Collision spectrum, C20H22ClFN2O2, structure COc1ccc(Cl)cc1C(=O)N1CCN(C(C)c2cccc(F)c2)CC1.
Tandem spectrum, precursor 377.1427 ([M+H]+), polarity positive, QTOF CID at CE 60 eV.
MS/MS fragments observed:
75.0225 2 C6H3+
77.0385 38 C6H5+
95.0293 2 C6H4F+
97.0452 3 C6H6F+
102.0465 3 C8H6+
103.0545 100 C8H7+
110.9999 29 C6H4Cl+
113.0155 3 C6H6Cl+
121.0447 3 C8H6F+
123.0609 45 C8H8F+
125.9873 26
153.9824 12 C7H3ClO2+
169.0056 71 C8H6ClO2+
